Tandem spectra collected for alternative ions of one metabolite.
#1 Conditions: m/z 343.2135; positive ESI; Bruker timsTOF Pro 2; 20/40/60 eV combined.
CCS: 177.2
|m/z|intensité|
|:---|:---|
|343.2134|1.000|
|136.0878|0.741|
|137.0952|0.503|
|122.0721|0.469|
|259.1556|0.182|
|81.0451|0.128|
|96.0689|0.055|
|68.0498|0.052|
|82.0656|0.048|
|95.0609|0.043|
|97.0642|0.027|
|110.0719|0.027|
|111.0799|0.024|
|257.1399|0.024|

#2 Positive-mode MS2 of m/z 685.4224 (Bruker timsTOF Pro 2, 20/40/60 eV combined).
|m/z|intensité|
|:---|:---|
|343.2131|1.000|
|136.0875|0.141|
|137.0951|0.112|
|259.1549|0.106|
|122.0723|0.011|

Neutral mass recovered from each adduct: 342.2062 from 343.2135 as [M+H]+; 342.2076 from 685.4224 as [2M+H]+.
{"formula": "C19H26N4O2", "fragments": "from the [2M+H]+ precursor, 343.2131 C19H27N4O2+; 259.1549 C14H19N4O+; 136.0875 C7H10N3+", "smiles": "CN(C(=O)C(C)(C)C)c1ccc(OCc2nnc(C3CC3)n2C)cc1"}
